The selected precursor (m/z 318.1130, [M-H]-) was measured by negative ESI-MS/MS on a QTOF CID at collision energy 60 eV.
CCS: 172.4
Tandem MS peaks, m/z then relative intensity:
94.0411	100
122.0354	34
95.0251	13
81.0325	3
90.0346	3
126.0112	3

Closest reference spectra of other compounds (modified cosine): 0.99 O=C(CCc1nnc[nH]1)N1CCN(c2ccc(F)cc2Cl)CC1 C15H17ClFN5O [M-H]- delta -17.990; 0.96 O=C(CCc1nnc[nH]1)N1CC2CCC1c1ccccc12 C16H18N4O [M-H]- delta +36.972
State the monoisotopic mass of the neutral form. 319.1200
Formula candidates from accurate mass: C15H18ClN5O (+0.9 ppm), C11H23ClFNO6 (+1.5 ppm), C13H22FN3OS2 (+4.5 ppm); 52 CHNOPSFCl formulas within 10 ppm
Neutral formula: C15H18ClN5O
Proposed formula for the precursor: C15H17ClN5O-
Write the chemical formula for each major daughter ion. 122.0354 C5H4N3O-, 94.0411 C4H4N3-, 90.0346 C6H4N-
Proposed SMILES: n1nc[nH]c1CCC(=O)N1CCN(c2ccccc2Cl)CC1
Which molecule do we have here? 1-[4-(2-chlorophenyl)piperazin-1-yl]-3-(4H-1,2,4-triazol-3-yl)propan-1-one
